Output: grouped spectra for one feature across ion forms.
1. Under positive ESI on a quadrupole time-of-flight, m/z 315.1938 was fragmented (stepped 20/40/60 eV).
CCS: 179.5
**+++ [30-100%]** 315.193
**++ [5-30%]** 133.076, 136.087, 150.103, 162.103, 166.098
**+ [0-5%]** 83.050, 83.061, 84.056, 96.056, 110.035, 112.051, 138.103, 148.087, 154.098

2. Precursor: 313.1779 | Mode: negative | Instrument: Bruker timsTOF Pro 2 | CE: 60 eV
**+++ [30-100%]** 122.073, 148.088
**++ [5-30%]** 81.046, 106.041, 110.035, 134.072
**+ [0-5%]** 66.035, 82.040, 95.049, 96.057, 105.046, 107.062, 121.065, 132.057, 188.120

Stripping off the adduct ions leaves 314.1865 from 315.1938 as [M+H]+, 314.1852 from 313.1779 as [M-H]-.
Molecular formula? C16H22N6O. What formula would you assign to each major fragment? from the [M-H]- precursor, 148.088 C8H10N3-, 134.072 C7H8N3-, 122.073 C6H8N3-, 106.041 C5H4N3-, 81.046 C4H5N2-. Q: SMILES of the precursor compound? Cc1cc(NCC2CCOC2c2nnc(C)[nH]2)nc(C2CC2)n1.
